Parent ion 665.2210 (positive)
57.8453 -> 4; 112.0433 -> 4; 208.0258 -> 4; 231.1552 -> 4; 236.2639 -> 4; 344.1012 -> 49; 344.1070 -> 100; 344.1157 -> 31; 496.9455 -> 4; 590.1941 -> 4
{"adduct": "[2M+Na]+", "formula": "C15H19N3O3S", "rdbe": "8", "smiles": "CS(=O)(=O)Nc1ccc(-c2noc(CC3CCCC3)n2)cc1", "name": "N-{4-[5-(cyclopentylmethyl)-1,2,4-oxadiazol-3-yl]phenyl}methanesulfonamide", "instrument": "Bruker timsTOF Pro 2", "collision_energy": "40 eV", "ccs": "262.3"}
